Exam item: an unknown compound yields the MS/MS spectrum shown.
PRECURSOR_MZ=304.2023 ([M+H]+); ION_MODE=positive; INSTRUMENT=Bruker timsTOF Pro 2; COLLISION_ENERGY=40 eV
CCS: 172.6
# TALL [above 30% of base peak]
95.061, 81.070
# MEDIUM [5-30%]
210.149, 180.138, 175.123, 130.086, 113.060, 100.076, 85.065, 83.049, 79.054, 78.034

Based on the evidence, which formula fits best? C17H25N3O2. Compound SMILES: O=C(NC1CCC(Nc2ccccn2)CC1)C1(CC)COC1.
